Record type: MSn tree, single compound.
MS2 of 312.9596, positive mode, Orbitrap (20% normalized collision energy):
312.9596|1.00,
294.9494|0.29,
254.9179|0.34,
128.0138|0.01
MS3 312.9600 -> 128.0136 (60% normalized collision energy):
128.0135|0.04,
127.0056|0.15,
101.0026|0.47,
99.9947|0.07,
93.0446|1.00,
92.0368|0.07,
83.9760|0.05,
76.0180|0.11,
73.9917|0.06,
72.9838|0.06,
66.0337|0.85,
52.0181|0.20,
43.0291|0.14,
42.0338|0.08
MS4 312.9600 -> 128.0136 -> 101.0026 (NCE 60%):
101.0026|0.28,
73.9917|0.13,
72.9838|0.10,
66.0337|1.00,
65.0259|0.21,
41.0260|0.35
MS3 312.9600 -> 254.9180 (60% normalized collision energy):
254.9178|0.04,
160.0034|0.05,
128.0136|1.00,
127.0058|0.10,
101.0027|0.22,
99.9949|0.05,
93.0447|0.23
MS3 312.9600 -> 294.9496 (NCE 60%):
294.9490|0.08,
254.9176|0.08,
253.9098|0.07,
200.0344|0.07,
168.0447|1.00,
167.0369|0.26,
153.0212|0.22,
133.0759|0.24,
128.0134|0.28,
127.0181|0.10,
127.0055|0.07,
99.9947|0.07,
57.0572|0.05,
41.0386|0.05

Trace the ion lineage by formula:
C8H11ClIN2O+ -(C3H6O)-> C5H5ClIN2+
C8H11ClIN2O+ -(H2O)-> C8H9ClIN2+
1. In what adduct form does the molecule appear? [M+H]+
2. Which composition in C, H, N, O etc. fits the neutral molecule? C8H10ClIN2O
3. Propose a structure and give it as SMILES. CC(CO)Nc1cc(I)c(Cl)cn1
